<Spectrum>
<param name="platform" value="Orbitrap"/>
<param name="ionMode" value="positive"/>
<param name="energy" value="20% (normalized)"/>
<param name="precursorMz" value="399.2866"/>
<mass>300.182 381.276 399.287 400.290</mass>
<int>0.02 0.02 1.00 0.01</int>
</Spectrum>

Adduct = [M+H]+
Neutral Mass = 398.2794
Candidate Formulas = C22H34N6O (-0.2 ppm), C14H36ClFN10 (-0.9 ppm), C19H35FN6O2 (-3.1 ppm), C20H39N4O2P (-4.4 ppm); 15 CHNOPSFCl formulas within 5 ppm
Formula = C22H34N6O
Name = N,N-DIETHYL-5,7-DIMETHYL-2-[4-(2-METHYLPROPYL)PIPERAZINE-1-CARBONYL]PYRIDO[2,3-D]PYRIMIDIN-4-AMINE
Smiles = CCN(CC)c1nc(C(=O)N2CCN(CC(C)C)CC2)nc2nc(C)cc(C)c12
